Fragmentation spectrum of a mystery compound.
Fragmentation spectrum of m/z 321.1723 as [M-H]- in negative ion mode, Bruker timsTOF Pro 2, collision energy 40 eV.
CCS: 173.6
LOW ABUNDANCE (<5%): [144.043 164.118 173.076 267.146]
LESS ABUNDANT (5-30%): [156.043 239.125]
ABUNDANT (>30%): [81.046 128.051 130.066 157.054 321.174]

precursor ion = C19H21N4O-
formula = C19H22N4O
rdbe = 11
smiles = Cc1cnn(CC2CCCN2C(=O)Cc2c[nH]c3ccccc23)c1
